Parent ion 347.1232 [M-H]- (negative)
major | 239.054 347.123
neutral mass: 348.1310
candidate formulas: C16H15F3N6 (-1.6 ppm), C10H23ClF2N6OS (-1.7 ppm), C21H20N2OS (+2.4 ppm), C13H24F4N2S2 (-3.5 ppm), C13H16F4N6O (-4.9 ppm); 39 CHNOPSFCl formulas within 5 ppm
formula: C16H15F3N6
smiles: Cc1c(CNc2cc(C(F)(F)F)nc(-c3cccnc3)n2)cnn1C
instrument: Orbitrap ID-X
collision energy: NCE 20%
